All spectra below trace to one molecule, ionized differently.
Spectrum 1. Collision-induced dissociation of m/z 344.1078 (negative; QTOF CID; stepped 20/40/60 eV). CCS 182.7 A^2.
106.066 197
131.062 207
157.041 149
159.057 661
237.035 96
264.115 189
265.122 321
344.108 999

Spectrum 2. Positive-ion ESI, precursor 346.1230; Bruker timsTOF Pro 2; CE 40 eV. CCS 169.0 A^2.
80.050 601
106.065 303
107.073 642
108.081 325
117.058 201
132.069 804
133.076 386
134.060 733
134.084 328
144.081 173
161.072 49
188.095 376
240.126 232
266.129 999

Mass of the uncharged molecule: 345.1151 from 344.1078 as [M-H]-, 345.1157 from 346.1230 as [M+H]+.
Chemical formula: C17H19N3O3S
Label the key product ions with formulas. from the [M+H]+ precursor, 266.129 C16H16N3O+, 134.060 C8H8NO+, 132.069 C8H8N2+, 107.073 C7H9N+, 80.050 C5H6N+
Structural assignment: CC(C(=O)Nc1cccc2c1CCN2S(C)(=O)=O)c1cccnc1
Which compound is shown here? N-(1-methanesulfonyl-2,3-dihydro-1H-indol-4-yl)-2-(pyridin-3-yl)propanamide
